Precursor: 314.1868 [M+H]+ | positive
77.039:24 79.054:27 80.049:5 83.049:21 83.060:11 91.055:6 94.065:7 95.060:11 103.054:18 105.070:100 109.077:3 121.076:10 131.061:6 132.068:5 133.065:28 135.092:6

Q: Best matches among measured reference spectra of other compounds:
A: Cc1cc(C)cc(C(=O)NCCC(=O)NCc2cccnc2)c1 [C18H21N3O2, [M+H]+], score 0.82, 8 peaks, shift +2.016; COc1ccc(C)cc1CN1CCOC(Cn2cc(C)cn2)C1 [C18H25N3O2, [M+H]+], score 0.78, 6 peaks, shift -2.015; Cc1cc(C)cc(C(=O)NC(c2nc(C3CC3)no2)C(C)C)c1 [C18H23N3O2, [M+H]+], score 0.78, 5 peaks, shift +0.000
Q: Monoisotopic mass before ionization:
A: 313.1790
Q: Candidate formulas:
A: C9H25FN7O2P (+1.2 ppm), C12H29Cl2N5 (-1.5 ppm), C18H23N3O2 (+1.6 ppm); 26 CHNOPSFCl formulas within 10 ppm
Q: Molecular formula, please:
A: C18H23N3O2
Q: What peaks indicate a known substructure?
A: 77.039 = phenyl
Q: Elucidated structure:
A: Cc1cccc(C)c1C(=O)NC1CCOC(c2ccnn2C)C1
Q: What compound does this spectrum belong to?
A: 2,6-dimethyl-N-[2-(1-methyl-1H-pyrazol-5-yl)oxan-4-yl]benzamide
Q: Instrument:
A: Bruker timsTOF Pro 2
Q: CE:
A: 60 eV
Q: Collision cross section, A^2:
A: 184.9
